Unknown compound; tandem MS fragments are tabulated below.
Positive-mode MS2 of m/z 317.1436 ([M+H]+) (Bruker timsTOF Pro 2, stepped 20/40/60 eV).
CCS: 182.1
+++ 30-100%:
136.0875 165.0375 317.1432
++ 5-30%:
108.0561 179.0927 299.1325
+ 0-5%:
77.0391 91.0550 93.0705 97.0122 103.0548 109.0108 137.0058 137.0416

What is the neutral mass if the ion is [M+H]+? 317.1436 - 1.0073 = 316.1363 Da.
Mass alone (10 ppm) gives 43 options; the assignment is C16H20N4OS, error +1.7 ppm, RDBE 9.
Diagnostic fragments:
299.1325 C16H19N4S+, loss of water (H2O)
179.0927 C8H11N4O+, loss of C8H10S
165.0375 C9H9OS+, loss of C7H12N4
136.0875 C7H10N3+, loss of C9H11NOS
109.0108 C6H5S+, loss of C10H16N4O
108.0561 C5H6N3+, loss of C11H15NOS
97.0122 C5H5S+, loss of C11H16N4O
Bond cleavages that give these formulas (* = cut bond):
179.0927 *C(=O)NCCc1nnc2n1CCC2
165.0375 *C(=O)c1cc2c(s1)CCCC2
136.0875 *CCc1nnc2n1CCC2
108.0561 *c1nnc2n1CCC2
On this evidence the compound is N-(2-{5H,6H,7H-pyrrolo[2,1-c][1,2,4]triazol-3-yl}ethyl)-4,5,6,7-tetrahydro-1-benzothiophene-2-carboxamide (C16H20N4OS), SMILES O=C(NCCc1nnc2n1CCC2)c1cc2c(s1)CCCC2.
